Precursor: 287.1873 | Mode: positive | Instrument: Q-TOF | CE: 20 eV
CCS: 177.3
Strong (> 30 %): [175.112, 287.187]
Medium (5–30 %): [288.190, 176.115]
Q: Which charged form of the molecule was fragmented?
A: [M+H]+
Q: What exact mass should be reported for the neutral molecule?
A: 286.1794
Q: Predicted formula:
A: C16H22N4O
Q: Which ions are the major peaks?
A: 175.112 C12H15O+
Q: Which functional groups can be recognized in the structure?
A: amide, benzene ring
Q: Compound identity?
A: N-(4-ethyl-4H-1,2,4-triazol-3-yl)-4-(2-methylbutan-2-yl)benzamide
Q: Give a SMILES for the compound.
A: CCn1cnnc1NC(=O)c1ccc(C(C)(C)CC)cc1
